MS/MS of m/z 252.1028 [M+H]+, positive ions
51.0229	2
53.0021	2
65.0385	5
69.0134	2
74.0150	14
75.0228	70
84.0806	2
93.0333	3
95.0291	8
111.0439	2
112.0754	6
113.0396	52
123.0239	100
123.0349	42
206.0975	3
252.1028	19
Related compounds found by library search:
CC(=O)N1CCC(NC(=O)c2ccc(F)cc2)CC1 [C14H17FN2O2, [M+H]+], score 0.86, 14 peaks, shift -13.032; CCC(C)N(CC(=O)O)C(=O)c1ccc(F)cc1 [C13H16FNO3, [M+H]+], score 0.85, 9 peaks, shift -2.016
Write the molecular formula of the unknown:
C13H14FNO3
Identify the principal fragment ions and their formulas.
123.0239 C7H4FO+, 112.0754 C6H10NO+, 95.0291 C6H4F+, 75.0228 C6H3+, 74.0150 C6H2+, 65.0385 C5H5+
Interpret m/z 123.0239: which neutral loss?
C6H11NO2
What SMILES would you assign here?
O=C(O)C1CCN(C(=O)c2ccc(F)cc2)CC1
Which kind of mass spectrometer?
Orbitrap ID-X, MSn scans merged into one pseudo-MS2
Energy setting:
merged NCE 20/30/40/60
